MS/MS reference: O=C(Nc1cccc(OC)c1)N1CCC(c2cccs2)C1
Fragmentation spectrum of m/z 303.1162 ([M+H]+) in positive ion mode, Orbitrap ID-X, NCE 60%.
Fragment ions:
Large (30-100%): [137.0415 [C8H9S+]	97.0102 [C5H5S+]	103.0538]
Medium (5-30%): [58.9947	135.0259 [C8H7S+]	44.0493 [C2H6N+]	91.0538 [C7H7+]	154.0680 [C8H12NS+]	150.0544 [C8H8NO2+]	104.0616	62.0181	125.0591	111.0258 [C6H7S+]]
Small (0-5%): [95.0488 [C6H7O+]	109.0101 [C6H5S+]	122.0594 [C7H8NO+]	93.0694	70.0647 [C4H8N+]]
